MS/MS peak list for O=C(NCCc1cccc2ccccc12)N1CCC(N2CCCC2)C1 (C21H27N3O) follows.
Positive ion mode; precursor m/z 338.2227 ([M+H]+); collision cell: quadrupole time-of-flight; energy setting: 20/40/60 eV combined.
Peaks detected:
338.2228|100 C21H28N3O+;139.0871|61 C7H11N2O+;167.1185|32 C9H15N2O+;113.1077|17 C6H13N2+;141.1392|11 C8H17N2+;
70.0654|11 C4H8N+;155.0861|10 C12H11+;124.1124|10 C8H14N+;84.0810|7 C5H10N+;96.0811|6 C6H10N+;
82.0651|5 C5H8N+;97.0400|3 C4H5N2O+
CCS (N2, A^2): 171.7
